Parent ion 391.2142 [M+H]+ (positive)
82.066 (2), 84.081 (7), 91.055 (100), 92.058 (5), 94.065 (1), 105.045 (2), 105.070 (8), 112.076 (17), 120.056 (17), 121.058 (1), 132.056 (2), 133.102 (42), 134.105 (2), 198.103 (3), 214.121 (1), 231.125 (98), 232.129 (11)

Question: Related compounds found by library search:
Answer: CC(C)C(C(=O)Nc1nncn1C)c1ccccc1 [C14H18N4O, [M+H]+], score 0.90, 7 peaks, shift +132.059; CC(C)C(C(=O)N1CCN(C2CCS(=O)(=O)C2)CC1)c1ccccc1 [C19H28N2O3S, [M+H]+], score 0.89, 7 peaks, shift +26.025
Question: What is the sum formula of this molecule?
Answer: C23H26N4O2
Question: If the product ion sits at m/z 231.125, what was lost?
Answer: C11H12O
Question: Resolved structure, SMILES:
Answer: CC(C)C(C(=O)N1CCC(c2nc(-c3ccccn3)no2)CC1)c1ccccc1
Question: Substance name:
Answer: 3-methyl-2-phenyl-1-{4-[3-(pyridin-2-yl)-1,2,4-oxadiazol-5-yl]piperidin-1-yl}butan-1-one
Question: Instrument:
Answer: Bruker timsTOF Pro 2
Question: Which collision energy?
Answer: 40 eV
Question: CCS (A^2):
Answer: 182.6
